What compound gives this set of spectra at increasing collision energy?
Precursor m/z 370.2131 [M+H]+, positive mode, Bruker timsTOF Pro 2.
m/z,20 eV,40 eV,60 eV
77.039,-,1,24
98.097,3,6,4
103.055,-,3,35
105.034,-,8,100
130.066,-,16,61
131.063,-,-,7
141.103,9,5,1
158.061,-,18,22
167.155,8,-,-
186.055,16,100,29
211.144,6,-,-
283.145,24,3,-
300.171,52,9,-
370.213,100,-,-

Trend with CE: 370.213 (C21H28N3O3+) dominant early, 105.034 (C7H5O+) dominant late.
Assign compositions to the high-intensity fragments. 300.171 C17H22N3O2+, 283.145 C17H19N2O2+, 186.055 C11H8NO2+, 158.061 C10H8NO+, 130.066 C9H8N+, 105.034 C7H5O+, 77.039 C6H5+
What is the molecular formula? C21H27N3O3
Give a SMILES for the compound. Cc1nc(C(=O)N2CCCC(CNC(=O)C(C)C)C2)c(-c2ccccc2)o1
Title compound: 2-methyl-N-{[1-(2-methyl-5-phenyl-1,3-oxazole-4-carbonyl)piperidin-3-yl]methyl}propanamide
